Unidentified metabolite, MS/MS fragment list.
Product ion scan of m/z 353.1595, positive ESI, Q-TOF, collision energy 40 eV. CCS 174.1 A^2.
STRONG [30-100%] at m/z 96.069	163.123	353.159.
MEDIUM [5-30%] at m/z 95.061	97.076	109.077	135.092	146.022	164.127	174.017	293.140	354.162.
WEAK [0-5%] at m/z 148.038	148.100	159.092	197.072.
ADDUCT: [M+H]+
PRECURSOR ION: C17H20F3N4O+
FRAGMENTS: 293.140 C17H17N4O+, 174.017 C7H3F3NO+, 163.123 C10H15N2+, 148.100 C9H12N2+, 148.038 C6H5F3N+, 146.022 C6H3F3N+, 135.092 C8H11N2+, 96.069 C5H8N2+
FORMULA: C17H19F3N4O
GROUPS: amide, pyridine, piperidine, imidazole, trifluoromethyl
SMILES: Cn1ccnc1CC1CCN(C(=O)c2ccncc2C(F)(F)F)CC1
